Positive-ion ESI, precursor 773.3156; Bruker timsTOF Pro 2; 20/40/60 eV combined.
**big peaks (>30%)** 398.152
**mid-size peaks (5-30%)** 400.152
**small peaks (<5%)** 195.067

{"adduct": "[2M+Na]+", "formula": "C19H25N3O3S"}
